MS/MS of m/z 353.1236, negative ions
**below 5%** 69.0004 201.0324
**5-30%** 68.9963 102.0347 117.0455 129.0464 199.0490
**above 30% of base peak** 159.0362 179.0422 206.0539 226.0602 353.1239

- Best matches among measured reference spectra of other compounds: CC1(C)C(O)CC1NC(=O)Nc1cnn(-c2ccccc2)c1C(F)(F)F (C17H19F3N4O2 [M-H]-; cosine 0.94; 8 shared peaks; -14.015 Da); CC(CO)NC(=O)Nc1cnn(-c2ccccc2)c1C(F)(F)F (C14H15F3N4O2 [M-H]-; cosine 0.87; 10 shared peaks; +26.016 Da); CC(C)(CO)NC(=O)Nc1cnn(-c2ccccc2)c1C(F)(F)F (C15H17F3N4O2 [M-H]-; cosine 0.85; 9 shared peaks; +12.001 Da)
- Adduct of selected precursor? [M-H]-
- Elemental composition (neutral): C16H17F3N4O2
- What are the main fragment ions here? 226.0602 C10H7F3N3-; 206.0539 C10H6F2N3-; 68.9963 CF3-
- Canonical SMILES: N(CC1CCCO1)C(=O)Nc1cnn(-c2ccccc2)c1C(F)(F)F
- Instrument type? Bruker timsTOF Pro 2
- Collision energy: stepped 20/40/60 eV
- Collision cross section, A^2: 181.6
